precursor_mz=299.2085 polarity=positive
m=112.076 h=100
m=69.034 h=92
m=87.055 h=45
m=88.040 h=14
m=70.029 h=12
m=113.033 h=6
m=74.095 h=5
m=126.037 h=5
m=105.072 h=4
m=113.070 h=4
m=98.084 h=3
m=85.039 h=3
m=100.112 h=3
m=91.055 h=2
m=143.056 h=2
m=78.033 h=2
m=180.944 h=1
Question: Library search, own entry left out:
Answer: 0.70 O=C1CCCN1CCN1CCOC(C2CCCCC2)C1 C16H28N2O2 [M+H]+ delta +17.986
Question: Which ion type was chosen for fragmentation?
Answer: [M+H]+
Question: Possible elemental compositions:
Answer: C14H26N4O3 (+2.5 ppm), C12H28F2N4S (+3.2 ppm), C9H27ClN8O (+5.3 ppm); 9 CHNOPSFCl formulas within 10 ppm
Question: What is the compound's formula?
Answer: C14H26N4O3
Question: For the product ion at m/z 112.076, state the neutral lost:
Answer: C8H17N3O2
Question: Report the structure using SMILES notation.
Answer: CCC(C)NC(=O)C(C)NC(=O)NCCNC(=O)C1CC1
Question: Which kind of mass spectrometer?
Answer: Bruker timsTOF Pro 2
Question: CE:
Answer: 60 eV
Question: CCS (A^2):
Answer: 176.8
